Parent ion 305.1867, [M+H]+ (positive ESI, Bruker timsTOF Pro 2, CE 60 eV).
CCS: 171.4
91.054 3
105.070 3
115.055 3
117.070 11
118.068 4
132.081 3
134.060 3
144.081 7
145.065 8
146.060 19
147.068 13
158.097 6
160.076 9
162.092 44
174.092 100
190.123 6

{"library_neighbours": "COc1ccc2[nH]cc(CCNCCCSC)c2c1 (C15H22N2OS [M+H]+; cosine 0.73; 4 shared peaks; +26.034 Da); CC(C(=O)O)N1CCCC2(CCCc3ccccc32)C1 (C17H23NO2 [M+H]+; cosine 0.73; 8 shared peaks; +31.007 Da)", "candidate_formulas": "C10H24N8OS (+0.1 ppm), C17H24N2O3 (+2.4 ppm), C10H21FN8O2 (+7.5 ppm); 15 CHNOPSFCl formulas within 10 ppm", "formula": "C17H24N2O3", "fragments": "174.092 C11H12NO+; 162.092 C10H12NO+; 146.060 C9H8NO+", "name": "2-(8-methoxy-5-methyl-1,2,3,4-tetrahydroquinolin-1-yl)-1-(morpholin-4-yl)ethan-1-one", "smiles": "COc1ccc(C)c2c1N(CC(=O)N1CCOCC1)CCC2"}
